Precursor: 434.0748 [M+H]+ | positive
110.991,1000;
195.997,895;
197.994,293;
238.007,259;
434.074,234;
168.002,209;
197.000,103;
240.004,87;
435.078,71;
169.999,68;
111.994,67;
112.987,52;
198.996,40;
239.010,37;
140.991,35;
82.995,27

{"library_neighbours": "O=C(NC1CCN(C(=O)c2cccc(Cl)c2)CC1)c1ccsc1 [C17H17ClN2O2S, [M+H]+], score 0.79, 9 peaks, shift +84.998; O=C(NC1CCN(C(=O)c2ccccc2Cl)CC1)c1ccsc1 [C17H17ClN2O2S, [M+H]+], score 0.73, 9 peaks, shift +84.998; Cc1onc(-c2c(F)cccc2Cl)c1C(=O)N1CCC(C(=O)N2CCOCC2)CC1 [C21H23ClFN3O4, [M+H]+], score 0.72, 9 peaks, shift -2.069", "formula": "C20H17ClFN3O3S", "fragments": "168.002 C8H4ClFN+", "smiles": "Cc1onc(-c2c(F)cccc2Cl)c1C(=O)N1CCN(C(=O)c2cccs2)CC1", "instrument": "Bruker timsTOF Pro 2", "collision_energy": "stepped 20/40/60 eV", "ccs": "194.9"}
